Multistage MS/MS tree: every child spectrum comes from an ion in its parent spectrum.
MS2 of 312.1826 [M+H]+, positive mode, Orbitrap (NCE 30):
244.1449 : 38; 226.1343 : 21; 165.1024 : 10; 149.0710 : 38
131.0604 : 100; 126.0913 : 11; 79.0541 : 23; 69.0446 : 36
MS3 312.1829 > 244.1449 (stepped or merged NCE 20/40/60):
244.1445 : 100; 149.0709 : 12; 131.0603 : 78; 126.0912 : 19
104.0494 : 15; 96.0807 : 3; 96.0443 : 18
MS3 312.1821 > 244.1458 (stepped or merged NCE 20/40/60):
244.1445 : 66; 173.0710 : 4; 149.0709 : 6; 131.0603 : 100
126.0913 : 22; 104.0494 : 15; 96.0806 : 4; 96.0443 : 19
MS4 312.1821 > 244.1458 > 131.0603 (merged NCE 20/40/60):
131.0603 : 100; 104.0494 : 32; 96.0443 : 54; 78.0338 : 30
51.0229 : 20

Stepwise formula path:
C17H22N5O+ -(C3H4N2)-> C14H18N3O+ -(C6H11NO)-> C8H7N2+
{"formula": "C17H21N5O", "smiles": "OC1CC(Cn2cccn2)CC1NCc1cc2ccccn2n1", "name": "rac-(1R,2R)-4-[(1H-pyrazol-1-yl)methyl]-2-[({pyrazolo[1,5-a]pyridin-2-yl}methyl)amino]cyclopentan-1-ol"}
